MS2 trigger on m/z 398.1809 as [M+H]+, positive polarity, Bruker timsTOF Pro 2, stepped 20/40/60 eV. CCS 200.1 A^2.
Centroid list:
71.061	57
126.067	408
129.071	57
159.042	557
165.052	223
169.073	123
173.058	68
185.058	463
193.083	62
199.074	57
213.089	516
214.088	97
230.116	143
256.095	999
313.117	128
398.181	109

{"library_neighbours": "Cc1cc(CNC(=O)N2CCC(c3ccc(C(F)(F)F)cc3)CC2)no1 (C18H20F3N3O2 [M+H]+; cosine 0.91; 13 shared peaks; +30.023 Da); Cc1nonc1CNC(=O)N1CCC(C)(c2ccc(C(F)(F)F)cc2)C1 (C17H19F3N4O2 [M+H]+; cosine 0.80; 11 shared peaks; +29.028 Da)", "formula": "C18H22F3N5O2", "precursor_ion": "C18H23F3N5O2+", "fragments": "256.095 C13H13F3NO+; 213.089 C12H12F3+; 159.042 C8H6F3+", "smiles": "CN(C)c1noc(CNC(=O)N2CCC(c3ccc(C(F)(F)F)cc3)CC2)n1"}
